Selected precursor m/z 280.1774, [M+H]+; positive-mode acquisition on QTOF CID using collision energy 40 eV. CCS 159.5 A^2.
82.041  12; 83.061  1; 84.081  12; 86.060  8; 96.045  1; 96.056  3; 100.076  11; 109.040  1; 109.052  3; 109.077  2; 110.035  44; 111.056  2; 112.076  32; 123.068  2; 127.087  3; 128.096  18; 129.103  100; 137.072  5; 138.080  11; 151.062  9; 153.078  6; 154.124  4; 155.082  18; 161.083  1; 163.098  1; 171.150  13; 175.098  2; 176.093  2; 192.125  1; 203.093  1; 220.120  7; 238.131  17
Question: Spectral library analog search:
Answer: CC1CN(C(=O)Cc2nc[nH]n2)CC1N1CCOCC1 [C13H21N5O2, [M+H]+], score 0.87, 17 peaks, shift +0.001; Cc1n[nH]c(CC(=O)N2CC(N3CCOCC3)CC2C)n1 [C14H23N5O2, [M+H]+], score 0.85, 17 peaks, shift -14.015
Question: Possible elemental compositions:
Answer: C13H21N5O2 (+2.1 ppm), C8H22ClN9 (+5.2 ppm), C12H25NO6 (+6.9 ppm); 8 CHNOPSFCl formulas within 10 ppm
Question: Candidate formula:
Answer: C13H21N5O2
Question: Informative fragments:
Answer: 100.076 = methylene-morpholinium
Question: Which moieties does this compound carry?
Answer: amide, tertiary amine, morpholine, pyrrolidine
Question: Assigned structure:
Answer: CC1CC(N2CCOCC2)CN1C(=O)Cc1nc[nH]n1
